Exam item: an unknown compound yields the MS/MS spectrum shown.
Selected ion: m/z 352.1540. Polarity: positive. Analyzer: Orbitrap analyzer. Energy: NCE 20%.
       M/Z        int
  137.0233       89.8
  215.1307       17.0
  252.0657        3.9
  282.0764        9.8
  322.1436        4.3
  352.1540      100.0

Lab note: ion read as [M+H]+, so M = 352.1540 - 1.0073 = 351.1467 Da.
Candidate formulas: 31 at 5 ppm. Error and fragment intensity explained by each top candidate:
C11H19F2N7O4 +0.2 ppm, 100%
C19H23F2NOS -0.3 ppm, 100%
C21H21NO4 -1.0 ppm, 100%
Fragment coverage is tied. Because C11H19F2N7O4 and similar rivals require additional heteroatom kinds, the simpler C21H21NO4 is chosen (-1.0 ppm; RDBE 12).
Annotated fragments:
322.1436 C20H20NO3+, loss of formaldehyde (CH2O)
282.0764 C16H12NO4+, loss of C5H10
252.0657 C15H10NO3+, loss of C6H12O
215.1307 C14H17NO+, loss of C7H5O3
137.0233 C7H5O3+, loss of C14H17NO
Bond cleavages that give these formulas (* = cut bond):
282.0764 *N1C(=O)C2(COc3cc4c(cc32)OCO4)c2ccccc21
215.1307 *CC1(*)C(=O)N(CCCCC)c2ccccc21
137.0233 *Oc1cc2c(cc1*)OCO2
The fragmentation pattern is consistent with CCCCCN1C(=O)C2(COc3cc4c(cc32)OCO4)c2ccccc21, formula C21H21NO4.
